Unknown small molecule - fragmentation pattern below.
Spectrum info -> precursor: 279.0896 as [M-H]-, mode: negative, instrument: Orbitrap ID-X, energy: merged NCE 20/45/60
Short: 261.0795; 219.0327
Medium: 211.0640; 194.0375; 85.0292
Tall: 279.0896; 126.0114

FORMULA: C14H17ClN2O2
SMILES: N(C(=O)c1ccc(Cl)cc1NC(=O)C1CC1)C(C)C
